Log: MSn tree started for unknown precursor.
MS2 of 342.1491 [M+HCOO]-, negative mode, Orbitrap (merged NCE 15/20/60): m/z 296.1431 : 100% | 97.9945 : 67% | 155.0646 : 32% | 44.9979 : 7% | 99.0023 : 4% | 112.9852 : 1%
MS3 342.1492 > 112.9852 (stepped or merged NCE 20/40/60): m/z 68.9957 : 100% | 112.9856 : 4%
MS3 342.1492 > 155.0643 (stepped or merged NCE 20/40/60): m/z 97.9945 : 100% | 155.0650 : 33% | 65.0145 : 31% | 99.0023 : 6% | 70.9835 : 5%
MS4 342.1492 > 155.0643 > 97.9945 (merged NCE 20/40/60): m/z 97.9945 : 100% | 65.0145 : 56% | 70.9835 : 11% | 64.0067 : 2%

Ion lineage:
C15H24N3O4S- -(C8H13NO4)-> C7H11N2S- -(C4H9)-> C3H2N2S-
{"formula": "C14H23N3O2S", "smiles": "CC(C)(C)c1cnc(NC(=O)NC2CC(O)C2(C)C)s1"}
